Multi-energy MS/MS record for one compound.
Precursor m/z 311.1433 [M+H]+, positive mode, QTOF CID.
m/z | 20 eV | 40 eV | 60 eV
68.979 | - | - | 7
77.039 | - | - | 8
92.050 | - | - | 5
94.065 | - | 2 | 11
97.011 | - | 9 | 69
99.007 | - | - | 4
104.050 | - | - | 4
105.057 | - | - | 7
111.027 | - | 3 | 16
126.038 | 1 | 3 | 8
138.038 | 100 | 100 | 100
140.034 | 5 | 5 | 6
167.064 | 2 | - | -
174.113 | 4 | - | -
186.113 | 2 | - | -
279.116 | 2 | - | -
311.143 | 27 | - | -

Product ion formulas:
138.038 C7H8NS+; 94.065 C6H8N+
Formula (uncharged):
C15H22N2O3S
Which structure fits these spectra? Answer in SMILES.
COC(=O)C1(CNCc2nc3c(s2)CCC3)CCOCC1
